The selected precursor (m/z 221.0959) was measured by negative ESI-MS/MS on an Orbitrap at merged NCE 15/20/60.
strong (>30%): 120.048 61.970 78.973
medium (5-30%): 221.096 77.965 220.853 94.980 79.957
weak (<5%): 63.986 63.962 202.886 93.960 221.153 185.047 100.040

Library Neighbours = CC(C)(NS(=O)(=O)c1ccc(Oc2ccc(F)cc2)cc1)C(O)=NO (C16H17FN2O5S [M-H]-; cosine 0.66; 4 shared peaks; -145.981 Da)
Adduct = [M-H]-
Neutral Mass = 222.1038
Formula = C8H18N2O3S
Fragments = 120.048 C4H10NOS-, 79.957 O3S-, 63.986 H2NOS-, 61.970 NOS-
Class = Organic acids and derivatives > Carboxylic acids and derivatives > Amino acids, peptides, and analogues
Smiles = CCCCS(=N)(=O)CCC(N)C(=O)O
